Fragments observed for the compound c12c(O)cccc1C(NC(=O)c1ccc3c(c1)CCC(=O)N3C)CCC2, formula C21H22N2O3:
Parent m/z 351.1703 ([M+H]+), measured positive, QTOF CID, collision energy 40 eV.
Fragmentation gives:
- s over 30%: 147.081 [C10H11O+]
- m 5 to 30%: 91.055 [C7H7+] / 107.050 [C7H7O+] / 119.086 [C9H11+] / 132.057 [C9H8O+] / 162.092 [C10H12NO+] / 188.071 [C11H10NO2+] / 205.097 [C11H13N2O2+]
